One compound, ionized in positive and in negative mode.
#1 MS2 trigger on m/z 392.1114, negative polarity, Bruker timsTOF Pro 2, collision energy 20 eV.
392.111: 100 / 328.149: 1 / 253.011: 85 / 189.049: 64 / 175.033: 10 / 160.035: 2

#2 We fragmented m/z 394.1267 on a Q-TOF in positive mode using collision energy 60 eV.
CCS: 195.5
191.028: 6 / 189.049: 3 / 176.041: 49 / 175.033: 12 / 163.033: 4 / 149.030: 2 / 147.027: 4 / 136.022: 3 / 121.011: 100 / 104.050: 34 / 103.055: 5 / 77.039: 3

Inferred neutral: 393.1187 from 392.1114 as [M-H]-, 393.1194 from 394.1267 as [M+H]+
{"formula": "C18H23N3O3S2", "fragments": "from the [M-H]- precursor, 253.011 C10H9N2O2S2-; 175.033 C9H7N2S-", "smiles": "C1(NC(=O)CS(=O)(=O)Cc2nnc(-c3ccccc3)s2)CCC(C)CC1", "name": "N-(4-methylcyclohexyl)-2-[(5-phenyl-1,3,4-thiadiazol-2-yl)methanesulfonyl]acetamide"}
